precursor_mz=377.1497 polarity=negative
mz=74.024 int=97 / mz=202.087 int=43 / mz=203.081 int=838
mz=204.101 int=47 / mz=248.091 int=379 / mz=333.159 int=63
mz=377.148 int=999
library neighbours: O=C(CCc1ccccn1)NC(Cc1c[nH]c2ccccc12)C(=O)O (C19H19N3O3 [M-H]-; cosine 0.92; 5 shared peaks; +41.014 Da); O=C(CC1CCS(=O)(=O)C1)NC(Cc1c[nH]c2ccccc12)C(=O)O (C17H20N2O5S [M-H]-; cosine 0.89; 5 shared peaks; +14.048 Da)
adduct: [M-H]-
neutral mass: 378.1580
candidate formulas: C13H28ClFN2O7 (+0.2 ppm), C12H28FN2O8P (+0.6 ppm), C22H22N2O4 (-2.6 ppm), C15H27FN4O2S2 (+2.7 ppm), C12H23ClF4N6O (+3.1 ppm); 47 CHNOPSFCl formulas within 5 ppm
formula: C22H22N2O4
precursor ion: C22H21N2O4-
groups: carboxylic acid; amide; benzene ring; indole
smiles: O=C(CCc1ccc2c(c1)CCO2)NC(Cc1c[nH]c2ccccc12)C(=O)O
instrument: Orbitrap ID-X
collision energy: 20% (normalized)
